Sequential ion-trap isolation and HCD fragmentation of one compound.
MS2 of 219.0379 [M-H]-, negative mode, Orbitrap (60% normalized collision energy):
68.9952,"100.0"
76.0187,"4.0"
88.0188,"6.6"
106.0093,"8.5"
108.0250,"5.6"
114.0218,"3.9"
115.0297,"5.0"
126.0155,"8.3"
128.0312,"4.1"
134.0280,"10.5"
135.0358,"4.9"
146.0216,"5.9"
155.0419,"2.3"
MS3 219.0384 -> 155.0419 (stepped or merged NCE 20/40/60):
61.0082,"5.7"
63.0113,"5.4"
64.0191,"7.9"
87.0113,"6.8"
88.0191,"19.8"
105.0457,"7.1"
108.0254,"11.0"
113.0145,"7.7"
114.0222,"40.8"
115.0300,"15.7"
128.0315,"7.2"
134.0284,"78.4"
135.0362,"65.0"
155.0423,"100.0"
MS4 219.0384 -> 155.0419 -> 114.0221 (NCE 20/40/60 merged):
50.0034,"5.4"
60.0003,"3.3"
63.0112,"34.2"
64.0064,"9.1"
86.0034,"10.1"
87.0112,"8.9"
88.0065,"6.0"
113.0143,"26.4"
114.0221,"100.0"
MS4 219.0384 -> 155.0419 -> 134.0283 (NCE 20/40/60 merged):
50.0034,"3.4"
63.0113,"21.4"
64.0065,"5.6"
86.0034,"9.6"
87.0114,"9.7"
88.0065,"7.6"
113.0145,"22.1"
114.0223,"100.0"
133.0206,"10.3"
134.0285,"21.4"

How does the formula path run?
C8H6F3N2O2- -(CHFO2)-> C7H5F2N2- -(F2H3)-> C7H2N2-
C8H6F3N2O2- -(CHFO2)-> C7H5F2N2- -(FH2)-> C7H3FN2-
formula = C8H7F3N2O2
smiles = O=C(O)CNc1ccc(C(F)(F)F)cn1
